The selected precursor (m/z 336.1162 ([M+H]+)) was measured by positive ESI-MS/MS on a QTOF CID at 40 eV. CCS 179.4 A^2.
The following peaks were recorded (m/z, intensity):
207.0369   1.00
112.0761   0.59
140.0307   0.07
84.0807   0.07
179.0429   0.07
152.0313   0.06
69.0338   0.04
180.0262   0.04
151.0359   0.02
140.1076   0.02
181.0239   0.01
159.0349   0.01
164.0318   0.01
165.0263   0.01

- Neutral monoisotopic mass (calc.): 335.1081
- Formula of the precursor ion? C16H16F2N3O3+
- Which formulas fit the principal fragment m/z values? 207.0369 C10H5F2N2O+, 112.0761 C6H10NO+, 84.0807 C5H10N+
- m/z 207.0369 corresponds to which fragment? C10H5F2N2O+
- Neutral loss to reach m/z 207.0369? C6H11NO2
- Which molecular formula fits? C16H15F2N3O3
- Calculate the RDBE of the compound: 10
- Which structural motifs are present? ester, lactam, benzene ring, pyrazole, aryl fluoride
- Assigned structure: C1CCN(CCOC(=O)c2cnn(-c3ccc(F)cc3F)c2)C1=O
